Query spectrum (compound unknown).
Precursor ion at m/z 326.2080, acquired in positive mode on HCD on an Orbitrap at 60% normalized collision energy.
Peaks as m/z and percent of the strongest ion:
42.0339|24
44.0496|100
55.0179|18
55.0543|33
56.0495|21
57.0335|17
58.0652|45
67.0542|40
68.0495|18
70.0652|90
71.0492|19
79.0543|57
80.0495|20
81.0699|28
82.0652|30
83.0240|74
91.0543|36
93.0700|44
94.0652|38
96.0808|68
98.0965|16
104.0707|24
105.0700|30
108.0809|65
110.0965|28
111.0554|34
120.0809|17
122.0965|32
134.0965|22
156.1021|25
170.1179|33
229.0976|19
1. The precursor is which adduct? [M+H]+
2. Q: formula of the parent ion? C16H28N3O4+
3. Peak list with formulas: 108.0809 C7H10N+; 96.0808 C6H10N+; 93.0700 C7H9+; 83.0240 C3H3N2O+; 79.0543 C6H7+; 70.0652 C4H8N+; 58.0652 C3H8N+; 44.0496 C2H6N+
4. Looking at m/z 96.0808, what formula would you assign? C6H10N+
5. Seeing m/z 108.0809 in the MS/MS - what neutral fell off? C9H18N2O4
6. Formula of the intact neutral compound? C16H27N3O4
7. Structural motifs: alcohol; tertiary amine; piperidine
8. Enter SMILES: Cc1noc(C2CCCOC2C2CCN(CC(O)CO)CC2)n1
